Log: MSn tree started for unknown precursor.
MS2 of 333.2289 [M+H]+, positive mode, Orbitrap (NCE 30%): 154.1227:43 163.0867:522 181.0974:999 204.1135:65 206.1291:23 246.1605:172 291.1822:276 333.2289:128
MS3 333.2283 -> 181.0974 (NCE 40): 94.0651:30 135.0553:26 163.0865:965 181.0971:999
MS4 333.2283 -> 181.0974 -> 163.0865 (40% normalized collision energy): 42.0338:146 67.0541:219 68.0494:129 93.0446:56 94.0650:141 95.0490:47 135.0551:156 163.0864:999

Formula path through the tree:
C18H29N4O2+ -(C9H16N2)-> C9H13N2O2+ -(H2O)-> C9H11N2O+
{"formula": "C18H28N4O2", "smiles": "CC1CN(C(=O)c2nn(C)c3c2CCCC3)CC1N1CCOCC1"}
